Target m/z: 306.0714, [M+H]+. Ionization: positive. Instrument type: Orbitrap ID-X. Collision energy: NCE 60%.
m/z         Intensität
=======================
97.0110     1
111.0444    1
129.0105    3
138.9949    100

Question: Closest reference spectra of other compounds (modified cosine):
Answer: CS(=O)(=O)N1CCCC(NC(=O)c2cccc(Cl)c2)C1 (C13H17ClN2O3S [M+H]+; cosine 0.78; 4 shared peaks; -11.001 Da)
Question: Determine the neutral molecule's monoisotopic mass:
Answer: 305.0641
Question: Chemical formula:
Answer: C16H16ClNOS
Question: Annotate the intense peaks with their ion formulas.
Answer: 138.9949 C7H4ClO+
Question: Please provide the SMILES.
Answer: O=C(c1ccccc1Cl)N1CCC(c2ccsc2)CC1
